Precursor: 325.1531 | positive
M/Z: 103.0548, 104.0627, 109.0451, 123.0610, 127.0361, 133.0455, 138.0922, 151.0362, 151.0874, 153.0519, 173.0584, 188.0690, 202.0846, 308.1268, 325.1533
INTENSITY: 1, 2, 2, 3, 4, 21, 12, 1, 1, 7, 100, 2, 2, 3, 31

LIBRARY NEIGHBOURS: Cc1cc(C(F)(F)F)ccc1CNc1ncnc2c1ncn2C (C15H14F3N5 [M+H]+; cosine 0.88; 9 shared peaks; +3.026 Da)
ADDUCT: [M+H]+
NEUTRAL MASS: 324.1449
FORMULA: C17H19F3N2O
GROUPS: secondary amine; benzene ring; trifluoromethyl
SMILES: Cc1cc(C(F)(F)F)ccc1CNCc1noc2c1CCCC2
INSTRUMENT: Bruker timsTOF Pro 2
COLLISION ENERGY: 20/40/60 eV combined
CCS: 179.4
